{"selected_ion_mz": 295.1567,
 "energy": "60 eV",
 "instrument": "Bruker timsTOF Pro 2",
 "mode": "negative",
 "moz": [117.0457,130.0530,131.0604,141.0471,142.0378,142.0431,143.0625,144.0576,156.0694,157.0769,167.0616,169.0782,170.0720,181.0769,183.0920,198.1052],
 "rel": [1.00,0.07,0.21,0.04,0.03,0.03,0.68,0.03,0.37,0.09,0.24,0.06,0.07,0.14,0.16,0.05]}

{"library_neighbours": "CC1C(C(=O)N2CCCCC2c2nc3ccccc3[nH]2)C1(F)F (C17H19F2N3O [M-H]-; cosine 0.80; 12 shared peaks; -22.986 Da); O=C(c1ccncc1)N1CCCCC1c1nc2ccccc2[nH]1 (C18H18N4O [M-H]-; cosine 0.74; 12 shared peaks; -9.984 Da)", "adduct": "[M-H]-", "neutral_mass": "296.1637", "formula": "C17H20N4O", "groups": "amide, nitrile, benzene ring, piperidine, imidazole", "smiles": "CC(C)(C#N)C(=O)N1CCCCC1c1nc2ccccc2[nH]1"}
